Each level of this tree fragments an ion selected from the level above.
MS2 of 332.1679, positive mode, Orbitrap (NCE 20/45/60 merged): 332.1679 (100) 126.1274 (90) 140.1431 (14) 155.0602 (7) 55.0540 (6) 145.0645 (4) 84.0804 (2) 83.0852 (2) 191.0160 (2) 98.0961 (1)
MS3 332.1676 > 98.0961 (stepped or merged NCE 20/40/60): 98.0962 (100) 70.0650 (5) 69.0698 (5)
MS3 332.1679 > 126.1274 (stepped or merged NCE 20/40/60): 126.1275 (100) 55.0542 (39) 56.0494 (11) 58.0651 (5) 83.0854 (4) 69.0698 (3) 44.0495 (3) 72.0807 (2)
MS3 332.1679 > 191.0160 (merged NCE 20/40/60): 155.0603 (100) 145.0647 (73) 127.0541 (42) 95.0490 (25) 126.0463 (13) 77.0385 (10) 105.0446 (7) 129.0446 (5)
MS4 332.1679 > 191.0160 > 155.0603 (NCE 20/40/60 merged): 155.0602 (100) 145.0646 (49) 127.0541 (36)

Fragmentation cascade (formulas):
C19H26NO2S+ -(C13H14O2S)-> C6H12N+
C19H26NO2S+ -(C11H10O2S)-> C8H16N+
C19H26NO2S+ -(C9H19N)-> C10H7O2S+
{"adduct": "[M+H]+", "formula": "C19H25NO2S", "smiles": "CC1CCCN(C(C)CS(=O)(=O)c2ccc3ccccc3c2)C1", "name": "2-(3-methyl-1-piperidinyl)propyl 2-naphthyl sulfone"}
